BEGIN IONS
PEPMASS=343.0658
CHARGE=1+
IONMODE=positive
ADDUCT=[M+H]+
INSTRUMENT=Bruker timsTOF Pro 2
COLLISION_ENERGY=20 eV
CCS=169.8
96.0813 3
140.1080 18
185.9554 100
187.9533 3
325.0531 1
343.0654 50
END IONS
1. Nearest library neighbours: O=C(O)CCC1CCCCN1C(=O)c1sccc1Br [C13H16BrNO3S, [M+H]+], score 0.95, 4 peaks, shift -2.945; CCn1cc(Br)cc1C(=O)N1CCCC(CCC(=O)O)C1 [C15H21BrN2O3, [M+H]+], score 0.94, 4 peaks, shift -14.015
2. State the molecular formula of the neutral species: C14H19BrN2O3
3. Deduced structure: Cn1cc(Br)cc1C(=O)N1CCCC(CCC(=O)O)C1
